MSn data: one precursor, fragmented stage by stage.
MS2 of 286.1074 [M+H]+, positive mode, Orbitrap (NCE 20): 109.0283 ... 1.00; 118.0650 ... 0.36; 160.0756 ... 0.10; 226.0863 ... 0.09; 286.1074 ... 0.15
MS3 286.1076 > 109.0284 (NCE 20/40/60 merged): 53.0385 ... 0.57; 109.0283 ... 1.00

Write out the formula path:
C16H16NO4+ -(C10H11NO2)-> C6H5O2+
What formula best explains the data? C16H15NO4. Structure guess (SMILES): Cc1ccc(C(=O)N2CC(CC(=O)O)c3ccccc32)o1.
